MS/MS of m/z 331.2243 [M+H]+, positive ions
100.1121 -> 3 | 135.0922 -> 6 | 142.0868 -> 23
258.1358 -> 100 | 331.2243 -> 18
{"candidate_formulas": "C17H26N6O (+0.6 ppm), C22H28F2 (+3.4 ppm), C12H26F4N6 (+4.6 ppm), C16H30N2O5 (+4.7 ppm); 11 CHNOPSFCl formulas within 5 ppm", "formula": "C17H26N6O", "precursor_ion": "C17H27N6O+", "fragments": "258.1358 C13H16N5O+; 100.1121 C6H14N+", "smiles": "N1(c2cc(C(=O)NCCN(CC)CC)nc3ccnn23)CCCC1", "name": "N-[2-(DIETHYLAMINO)ETHYL]-7-(PYRROLIDIN-1-YL)PYRAZOLO[1,5-A]PYRIMIDINE-5-CARBOXAMIDE", "instrument": "Orbitrap ID-X", "collision_energy": "30% (normalized)"}
